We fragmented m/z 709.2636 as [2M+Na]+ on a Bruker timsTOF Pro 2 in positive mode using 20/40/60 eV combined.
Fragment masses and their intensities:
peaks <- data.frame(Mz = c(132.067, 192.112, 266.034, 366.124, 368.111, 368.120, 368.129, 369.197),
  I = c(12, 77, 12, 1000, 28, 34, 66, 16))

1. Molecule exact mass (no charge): 343.1366
2. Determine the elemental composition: C15H22FN3O3S
3. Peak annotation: 192.112 C8H15N3NaO+
4. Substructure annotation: amide; tertiary amine; sulfonamide; benzene ring; piperazine; aryl fluoride
5. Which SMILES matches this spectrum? Cc1cccc(F)c1S(=O)(=O)N(C)CC(=O)N1CCN(C)CC1
